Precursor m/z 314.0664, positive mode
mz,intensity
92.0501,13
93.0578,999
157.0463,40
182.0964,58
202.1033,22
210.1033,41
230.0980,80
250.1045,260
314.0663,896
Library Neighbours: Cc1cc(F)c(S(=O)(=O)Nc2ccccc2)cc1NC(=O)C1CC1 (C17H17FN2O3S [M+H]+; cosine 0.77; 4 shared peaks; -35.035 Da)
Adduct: [M+H]+
Formula: C14H13F2NO3S
Fragments: 157.0463 C8H7F2O+; 93.0578 C6H7N+
Smiles: FC(F)Oc1cccc(CS(=O)(=O)Cc2ccncc2)c1
Instrument: Bruker timsTOF Pro 2
Collision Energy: 20 eV
Ccs: 165.7
